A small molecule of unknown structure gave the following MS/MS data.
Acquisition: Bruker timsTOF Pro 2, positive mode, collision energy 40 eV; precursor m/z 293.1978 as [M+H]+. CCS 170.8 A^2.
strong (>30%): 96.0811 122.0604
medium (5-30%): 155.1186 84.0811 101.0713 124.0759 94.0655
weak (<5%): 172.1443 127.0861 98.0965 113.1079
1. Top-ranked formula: C15H24N4O2
2. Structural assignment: Oc1ccc(C)nc1CNC1CCN(CC(=O)NC)CC1
